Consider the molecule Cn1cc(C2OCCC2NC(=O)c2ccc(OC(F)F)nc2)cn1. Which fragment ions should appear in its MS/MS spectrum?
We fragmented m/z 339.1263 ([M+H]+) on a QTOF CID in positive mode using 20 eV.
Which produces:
83.061	3
122.024	4
133.076	6
150.103	61
151.091	18
172.021	100
257.074	91
309.116	4
321.116	39
339.127	87
CCS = 185.9
